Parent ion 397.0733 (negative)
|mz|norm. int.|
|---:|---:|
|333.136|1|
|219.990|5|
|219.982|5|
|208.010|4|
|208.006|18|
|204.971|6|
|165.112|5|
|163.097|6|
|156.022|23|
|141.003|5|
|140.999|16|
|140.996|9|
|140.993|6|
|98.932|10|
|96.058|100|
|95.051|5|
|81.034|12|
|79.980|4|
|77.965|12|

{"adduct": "[M-H]-", "formula": "C16H19ClN4O4S", "fragments": "208.006 C9H6NO3S-, 141.003 C6H5O2S-, 96.058 C4H6N3-, 81.034 C5H5O-, 79.980 H2NO2S-, 77.965 NO2S-", "smiles": "c1cnn(C)c1N1CCCC(NS(=O)(=O)c2cc(OC)ccc2Cl)C1=O", "name": "2-chloro-5-methoxy-N-[1-(1-methyl-1H-pyrazol-5-yl)-2-oxopiperidin-3-yl]benzene-1-sulfonamide", "instrument": "Bruker timsTOF Pro 2", "collision_energy": "60 eV", "ccs": "186.2"}
